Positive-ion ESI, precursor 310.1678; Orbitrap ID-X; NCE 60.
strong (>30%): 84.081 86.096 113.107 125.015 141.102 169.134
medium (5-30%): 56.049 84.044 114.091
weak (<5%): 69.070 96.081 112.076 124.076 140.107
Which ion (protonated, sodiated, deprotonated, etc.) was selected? [M+H]+. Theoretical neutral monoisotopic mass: 309.1608. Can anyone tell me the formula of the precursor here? C16H25ClN3O+. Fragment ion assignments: 169.134 C9H17N2O+; 141.102 C7H13N2O+; 125.015 C7H6Cl+; 86.096 C5H12N+; 84.081 C5H10N+. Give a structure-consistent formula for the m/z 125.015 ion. C7H6Cl+. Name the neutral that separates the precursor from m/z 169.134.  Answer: C7H8ClN. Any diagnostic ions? 125.015 = chlorobenzyl; 84.081 = tetrahydropyridinium (piperidine type). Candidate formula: C16H24ClN3O. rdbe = 6. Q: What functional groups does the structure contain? amide; primary amine; secondary amine; benzene ring; piperidine; aryl chloride. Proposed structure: C(=O)(C(N)CCNCc1ccc(Cl)cc1)N1CCCCC1.
